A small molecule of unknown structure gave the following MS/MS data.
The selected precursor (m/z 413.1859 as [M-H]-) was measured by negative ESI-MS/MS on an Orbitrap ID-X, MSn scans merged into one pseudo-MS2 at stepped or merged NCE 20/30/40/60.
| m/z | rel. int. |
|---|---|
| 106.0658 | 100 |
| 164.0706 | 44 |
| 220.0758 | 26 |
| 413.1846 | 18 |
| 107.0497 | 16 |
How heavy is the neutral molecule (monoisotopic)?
414.1943
What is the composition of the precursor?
C26H25N2O3-
Major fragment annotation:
220.0758 C15H10NO-, 164.0706 C9H10NO2-, 106.0658 C7H8N-
Interpret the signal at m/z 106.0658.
C7H8N-
Proposed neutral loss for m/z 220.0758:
C11H15NO2
MolecularFormula:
C26H26N2O3
What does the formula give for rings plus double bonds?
15
Functional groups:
amide, methoxy, benzene ring, indole
Canonical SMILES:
COc1ccc(C(CNC(=O)COc2ccccc2C)c2c[nH]c3ccccc23)cc1
